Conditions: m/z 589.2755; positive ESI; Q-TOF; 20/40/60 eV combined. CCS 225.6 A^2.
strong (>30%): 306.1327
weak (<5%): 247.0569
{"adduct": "[2M+Na]+", "neutral_mass": "283.1433", "formula": "C15H17N5O", "precursor_ion": "C30H34N10NaO2+", "rdbe": "10", "groups": "nitrile, urea, benzene ring, imidazole", "smiles": "CC(C)NC(=O)NCc1nc(-c2cccc(C#N)c2)c[nH]1", "name": "1-{[4-(3-cyanophenyl)-1H-imidazol-2-yl]methyl}-3-(propan-2-yl)urea"}
